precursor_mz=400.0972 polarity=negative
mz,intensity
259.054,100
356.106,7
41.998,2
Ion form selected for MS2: [M-H]-. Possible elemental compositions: C10H23Cl2F2N5O5 (+0.1 ppm), C19H19N3O5S (-0.2 ppm), C11H21ClFN7O4S (-0.9 ppm), C15H23F3NO4PS (+1.8 ppm), C20H20FN3OS2 (+3.2 ppm); 90 CHNOPSFCl formulas within 5 ppm. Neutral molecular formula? C19H19N3O5S. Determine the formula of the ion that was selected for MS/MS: C19H18N3O5S-. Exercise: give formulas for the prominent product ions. 356.106 C18H18N3O3S-, 259.054 C13H11N2O2S-. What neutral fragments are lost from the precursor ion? CO2 (carbon dioxide) to 356.106. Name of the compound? oxacillin. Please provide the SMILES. N12C(=O)C(NC(=O)c3c(-c4ccccc4)noc3C)C1SC(C)(C)C2C(=O)O. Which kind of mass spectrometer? Orbitrap ID-X. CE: NCE 15%.
